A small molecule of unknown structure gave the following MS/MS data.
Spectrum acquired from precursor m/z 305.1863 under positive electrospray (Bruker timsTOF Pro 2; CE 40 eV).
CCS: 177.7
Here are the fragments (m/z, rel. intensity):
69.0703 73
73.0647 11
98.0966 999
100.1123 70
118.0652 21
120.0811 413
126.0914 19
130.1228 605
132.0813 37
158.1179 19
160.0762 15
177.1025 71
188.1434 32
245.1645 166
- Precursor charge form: [M+H]+
- Which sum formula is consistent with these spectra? C17H24N2O3
- Resolved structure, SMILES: COC(=O)C(NCC(=O)N1CCc2ccccc21)C(C)(C)C
- What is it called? methyl 2-{[2-(2,3-dihydro-1H-indol-1-yl)-2-oxoethyl]amino}-3,3-dimethylbutanoate
